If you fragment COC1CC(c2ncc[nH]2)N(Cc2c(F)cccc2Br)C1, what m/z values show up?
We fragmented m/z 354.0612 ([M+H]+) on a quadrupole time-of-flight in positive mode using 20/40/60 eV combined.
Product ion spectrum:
above 30% of base peak	186.9556 / 286.0241
5-30%	108.0374 / 253.9977 / 354.0618
below 5%	69.0447 / 107.0293
Collision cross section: 163.1
